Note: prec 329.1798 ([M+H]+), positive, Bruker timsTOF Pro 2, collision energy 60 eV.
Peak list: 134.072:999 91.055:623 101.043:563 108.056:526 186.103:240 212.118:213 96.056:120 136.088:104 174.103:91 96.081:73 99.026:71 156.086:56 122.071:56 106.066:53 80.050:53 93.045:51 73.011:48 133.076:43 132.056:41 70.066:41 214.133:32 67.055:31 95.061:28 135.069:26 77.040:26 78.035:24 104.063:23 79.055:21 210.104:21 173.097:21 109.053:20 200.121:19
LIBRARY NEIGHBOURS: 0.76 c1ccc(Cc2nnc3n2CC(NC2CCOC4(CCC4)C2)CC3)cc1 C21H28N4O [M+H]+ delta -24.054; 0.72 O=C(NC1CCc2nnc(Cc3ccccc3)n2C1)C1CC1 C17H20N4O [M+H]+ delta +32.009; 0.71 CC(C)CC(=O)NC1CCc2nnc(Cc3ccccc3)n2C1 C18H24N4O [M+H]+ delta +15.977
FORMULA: C18H24N4S
PRECURSOR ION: C18H25N4S+
SMILES: c1ccc(Cc2nnc3n2CC(NC2CCSCC2)CC3)cc1
